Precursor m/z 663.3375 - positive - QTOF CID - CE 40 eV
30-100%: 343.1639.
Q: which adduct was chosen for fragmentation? [2M+Na]+
State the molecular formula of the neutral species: C17H24N2O4
